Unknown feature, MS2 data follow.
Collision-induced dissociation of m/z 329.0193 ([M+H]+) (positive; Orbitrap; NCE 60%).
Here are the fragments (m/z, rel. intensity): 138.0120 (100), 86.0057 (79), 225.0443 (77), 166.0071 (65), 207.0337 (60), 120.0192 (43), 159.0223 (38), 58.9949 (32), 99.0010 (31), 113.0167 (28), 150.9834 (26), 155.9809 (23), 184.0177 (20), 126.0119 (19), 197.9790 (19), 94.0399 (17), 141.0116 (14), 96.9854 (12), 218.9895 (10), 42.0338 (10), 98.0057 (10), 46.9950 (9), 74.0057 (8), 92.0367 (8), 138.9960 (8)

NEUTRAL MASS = 328.0122
FRAGMENTS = 155.9809 C5H4N2S2+, 141.0116 C5H5N2OS+, 99.0010 C3H3N2S+
FORMULA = C11H12N4O2S3
RDBE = 8
SMILES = CCOC(=O)c1cnc(SC)nc1Sc1nnc(C)s1
NAME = ethyl 2-(methylsulfanyl)-4-[(5-methyl-1,3,4-thiadiazol-2-yl)sulfanyl]-5-pyrimidinecarboxylate
